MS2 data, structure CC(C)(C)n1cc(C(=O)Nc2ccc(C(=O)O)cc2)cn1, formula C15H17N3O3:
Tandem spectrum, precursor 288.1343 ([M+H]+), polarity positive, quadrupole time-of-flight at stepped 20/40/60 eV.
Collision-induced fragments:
major	232.0724	95.0244	288.1347
moderate	94.0654	120.0453
minor	77.0389	214.0615	188.0352	138.0562	151.0878	92.0500
Collision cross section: 175.8
